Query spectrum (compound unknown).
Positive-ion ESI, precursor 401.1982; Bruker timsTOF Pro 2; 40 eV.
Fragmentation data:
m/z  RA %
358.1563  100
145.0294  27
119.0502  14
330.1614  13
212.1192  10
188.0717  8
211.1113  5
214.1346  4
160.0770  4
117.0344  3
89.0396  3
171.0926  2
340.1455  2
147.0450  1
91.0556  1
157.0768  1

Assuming [M+H]+, what neutral mass results? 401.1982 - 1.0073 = 400.1909 Da.
Of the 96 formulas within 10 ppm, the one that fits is C24H24N4O2 (+2.5 ppm, RDBE 15).
So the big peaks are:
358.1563 C22H20N3O2+, loss of C2H5N
330.1614 C21H20N3O+, loss of C3H5NO
214.1346 C13H16N3+, loss of C11H9NO2
212.1192 C13H14N3+, loss of C11H11NO2
188.0717 C11H10NO2+, loss of C13H15N3
145.0294 C9H5O2+, loss of C15H20N4
119.0502 C8H7O+, loss of C16H18N4O
Substructures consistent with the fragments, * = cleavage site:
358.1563 *C(=O)c1ccccc1C(*)C(=O)N1CCN(c2cncc3ccccc23)CC1
330.1614 *c1ccccc1C(*)C(=O)N1CCN(c2cncc3ccccc23)CC1
214.1346 *N1CCN(c2cncc3ccccc23)CC1
212.1192 *N1CCN(c2cncc3ccccc23)CC1
The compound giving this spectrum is 4-[4-(isoquinolin-4-yl)piperazine-1-carbonyl]-2-methyl-1,2,3,4-tetrahydroisoquinolin-1-one, C24H24N4O2, SMILES CN1CC(C(=O)N2CCN(c3cncc4ccccc34)CC2)c2ccccc2C1=O.
